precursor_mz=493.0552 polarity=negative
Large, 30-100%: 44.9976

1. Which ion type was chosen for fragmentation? [M+HCOO]-
2. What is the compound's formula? C19H21BrN4O2S
3. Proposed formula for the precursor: C20H22BrN4O4S-
4. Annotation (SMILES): CCOC(=O)C1CCCN(Cc2cn3c(-c4ccc(Br)cc4)nnc3s2)C1
5. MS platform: Orbitrap ID-X
6. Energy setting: NCE 20%
